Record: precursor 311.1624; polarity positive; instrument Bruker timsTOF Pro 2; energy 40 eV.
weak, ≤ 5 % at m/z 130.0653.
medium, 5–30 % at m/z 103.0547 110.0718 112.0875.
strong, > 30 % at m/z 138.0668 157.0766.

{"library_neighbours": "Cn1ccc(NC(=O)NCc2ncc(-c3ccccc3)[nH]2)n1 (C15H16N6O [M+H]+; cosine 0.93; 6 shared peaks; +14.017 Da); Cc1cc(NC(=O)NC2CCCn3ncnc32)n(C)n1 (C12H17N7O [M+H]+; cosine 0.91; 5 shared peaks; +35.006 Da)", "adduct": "[M+H]+", "formula": "C16H18N6O", "groups": "urea; benzene ring; imidazole; pyrazole", "name": "3-(1,5-dimethyl-1H-pyrazol-3-yl)-1-[(5-phenyl-1H-imidazol-2-yl)methyl]urea", "smiles": "Cc1cc(NC(=O)NCc2ncc(-c3ccccc3)[nH]2)nn1C"}
